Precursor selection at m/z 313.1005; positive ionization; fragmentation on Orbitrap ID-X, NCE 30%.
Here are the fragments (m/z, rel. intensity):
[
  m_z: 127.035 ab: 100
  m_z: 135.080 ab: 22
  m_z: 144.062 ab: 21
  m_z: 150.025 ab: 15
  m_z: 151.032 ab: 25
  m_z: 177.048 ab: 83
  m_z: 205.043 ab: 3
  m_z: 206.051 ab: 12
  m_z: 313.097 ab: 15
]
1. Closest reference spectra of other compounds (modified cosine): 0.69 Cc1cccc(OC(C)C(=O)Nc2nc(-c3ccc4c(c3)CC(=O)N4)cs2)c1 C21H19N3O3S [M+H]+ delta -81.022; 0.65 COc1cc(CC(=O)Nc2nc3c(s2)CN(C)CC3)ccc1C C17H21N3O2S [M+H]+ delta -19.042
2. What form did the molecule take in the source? [M+H]+
3. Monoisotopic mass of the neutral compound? 312.0932
4. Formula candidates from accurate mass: C17H16N2O2S (-0.1 ppm), C15H10F2N6 (-0.9 ppm), C14H17FN2O3S (-3.7 ppm), C11H19Cl2FN4O (+3.9 ppm); 28 CHNOPSFCl formulas within 5 ppm
5. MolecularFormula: C17H16N2O2S
6. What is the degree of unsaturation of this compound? 11
7. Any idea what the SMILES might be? c1cccc(C)c1OC(C)C(=O)Nc1nc2ccccc2s1
